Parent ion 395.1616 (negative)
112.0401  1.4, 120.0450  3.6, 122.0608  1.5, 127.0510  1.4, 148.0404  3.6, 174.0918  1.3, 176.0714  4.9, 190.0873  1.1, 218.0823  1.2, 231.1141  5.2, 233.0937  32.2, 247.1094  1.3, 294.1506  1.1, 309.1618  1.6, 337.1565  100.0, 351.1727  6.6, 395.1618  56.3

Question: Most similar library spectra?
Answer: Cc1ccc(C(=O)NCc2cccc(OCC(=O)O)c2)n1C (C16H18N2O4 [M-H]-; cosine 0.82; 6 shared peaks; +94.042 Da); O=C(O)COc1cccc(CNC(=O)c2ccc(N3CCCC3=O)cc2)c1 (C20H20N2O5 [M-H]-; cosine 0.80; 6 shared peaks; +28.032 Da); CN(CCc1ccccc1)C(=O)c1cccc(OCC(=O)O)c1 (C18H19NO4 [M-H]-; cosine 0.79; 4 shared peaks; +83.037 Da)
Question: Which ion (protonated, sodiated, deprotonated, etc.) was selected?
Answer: [M-H]-
Question: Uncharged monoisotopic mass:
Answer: 396.1685
Question: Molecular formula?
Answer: C22H24N2O5
Question: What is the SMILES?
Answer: Cc1ccc(CN2C(=O)CCC2C(=O)NCc2cccc(OCC(=O)O)c2)cc1
Question: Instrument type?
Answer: Bruker timsTOF Pro 2
Question: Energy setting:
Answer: stepped 20/40/60 eV
Question: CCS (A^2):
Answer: 190.4
